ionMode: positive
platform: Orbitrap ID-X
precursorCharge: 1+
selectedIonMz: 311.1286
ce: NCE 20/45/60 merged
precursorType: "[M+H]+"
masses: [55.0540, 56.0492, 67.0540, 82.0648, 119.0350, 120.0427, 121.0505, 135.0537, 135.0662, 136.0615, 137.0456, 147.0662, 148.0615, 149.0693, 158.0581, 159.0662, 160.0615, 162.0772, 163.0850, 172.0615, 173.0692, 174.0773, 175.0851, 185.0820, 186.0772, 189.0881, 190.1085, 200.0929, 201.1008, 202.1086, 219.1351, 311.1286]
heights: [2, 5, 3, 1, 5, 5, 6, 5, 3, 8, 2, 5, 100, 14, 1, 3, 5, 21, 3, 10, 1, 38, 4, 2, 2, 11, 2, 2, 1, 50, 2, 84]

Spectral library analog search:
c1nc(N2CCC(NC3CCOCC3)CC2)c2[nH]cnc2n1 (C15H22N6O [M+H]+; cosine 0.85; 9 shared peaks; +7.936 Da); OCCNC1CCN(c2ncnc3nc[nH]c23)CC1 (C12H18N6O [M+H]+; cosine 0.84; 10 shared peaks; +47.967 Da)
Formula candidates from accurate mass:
C12H18N6O2S (+0.4 ppm), C19H18O4 (+2.6 ppm), C17H20F2OS (+3.3 ppm), C13H20F2O6 (-4.7 ppm); 21 CHNOPSFCl formulas within 5 ppm
Suggest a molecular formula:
C12H18N6O2S
Major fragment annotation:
202.1086 C10H12N5+, 189.0881 C8H9N6+, 174.0773 C8H8N5+, 172.0615 C8H6N5+, 162.0772 C7H8N5+, 149.0693 C6H7N5+, 148.0615 C6H6N5+, 136.0615 C5H6N5+
2D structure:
O=S(=O)(CC)NC1CCN(c2ncnc3nc[nH]c23)CC1
